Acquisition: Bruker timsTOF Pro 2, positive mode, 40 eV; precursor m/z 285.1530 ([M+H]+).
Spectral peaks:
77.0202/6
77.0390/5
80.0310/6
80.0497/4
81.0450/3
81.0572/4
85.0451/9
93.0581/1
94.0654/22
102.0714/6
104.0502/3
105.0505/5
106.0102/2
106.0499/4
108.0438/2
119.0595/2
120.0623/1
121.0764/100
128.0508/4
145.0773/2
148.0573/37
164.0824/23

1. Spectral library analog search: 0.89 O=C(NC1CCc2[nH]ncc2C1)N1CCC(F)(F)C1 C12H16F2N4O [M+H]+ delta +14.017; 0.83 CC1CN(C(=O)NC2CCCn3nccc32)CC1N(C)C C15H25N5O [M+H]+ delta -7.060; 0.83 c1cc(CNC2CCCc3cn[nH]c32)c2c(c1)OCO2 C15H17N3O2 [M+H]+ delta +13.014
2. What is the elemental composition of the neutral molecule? C13H18F2N4O
3. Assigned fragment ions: 164.0824 C8H10N3O+; 148.0573 C6H8F2NO+; 121.0764 C7H9N2+
4. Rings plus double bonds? 6
5. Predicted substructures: urea, pyrrolidine, pyrazole
6. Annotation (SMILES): O=C(NC1CCc2[nH]ncc2C1)N1CCCC1C(F)F
